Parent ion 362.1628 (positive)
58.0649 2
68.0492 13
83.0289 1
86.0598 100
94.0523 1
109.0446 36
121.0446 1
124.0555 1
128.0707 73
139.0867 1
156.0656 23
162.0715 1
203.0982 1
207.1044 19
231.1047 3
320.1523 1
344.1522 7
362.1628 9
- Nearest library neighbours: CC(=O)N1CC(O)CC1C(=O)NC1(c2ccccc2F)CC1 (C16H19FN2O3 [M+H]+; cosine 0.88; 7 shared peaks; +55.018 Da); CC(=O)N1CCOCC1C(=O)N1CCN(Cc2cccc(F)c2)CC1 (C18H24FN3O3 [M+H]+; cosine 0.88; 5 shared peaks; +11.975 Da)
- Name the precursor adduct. [M+H]+
- Exact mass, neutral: 361.1550
- Elemental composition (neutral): C17H20FN5O3
- DBE: 10
- Structure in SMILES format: CC(=O)N1CC(O)CC1C(=O)Nc1nnn(Cc2ccccc2F)c1C
- Instrument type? Orbitrap ID-X
- Which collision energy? merged NCE 20/30/60
